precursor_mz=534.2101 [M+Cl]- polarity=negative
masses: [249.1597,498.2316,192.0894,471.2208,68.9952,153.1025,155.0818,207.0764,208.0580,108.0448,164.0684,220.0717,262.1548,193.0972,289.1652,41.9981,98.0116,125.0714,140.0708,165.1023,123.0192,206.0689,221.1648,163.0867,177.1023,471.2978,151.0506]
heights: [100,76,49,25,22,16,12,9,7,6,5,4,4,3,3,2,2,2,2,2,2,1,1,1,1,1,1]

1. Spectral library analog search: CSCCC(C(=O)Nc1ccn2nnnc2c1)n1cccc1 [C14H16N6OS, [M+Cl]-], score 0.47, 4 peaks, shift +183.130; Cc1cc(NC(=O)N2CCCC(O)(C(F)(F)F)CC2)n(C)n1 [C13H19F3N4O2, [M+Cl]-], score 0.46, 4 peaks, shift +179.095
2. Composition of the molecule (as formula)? C23H32F3N5O4
3. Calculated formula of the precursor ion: C23H32ClF3N5O4-
4. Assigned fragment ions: 498.2316 C23H31F3N5O4-, 471.2208 C22H30F3N4O4-, 249.1597 C14H21N2O2-, 108.0448 C6H6NO-, 68.9952 CF3-
5. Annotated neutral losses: ClH (hydrogen chloride) to 498.2316
6. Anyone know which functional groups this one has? amide, lactam, nitrile, piperidine, pyrrolidine, trifluoromethyl
7. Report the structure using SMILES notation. CC(C)(C)C(NC(=O)C(F)(F)F)C(=O)N1CC2C(C1C(=O)NC(C#N)CC1CCNC1=O)C2(C)C
8. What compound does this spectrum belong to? Nirmatrelvir
9. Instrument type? Orbitrap ID-X
10. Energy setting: stepped or merged NCE 15/20/60
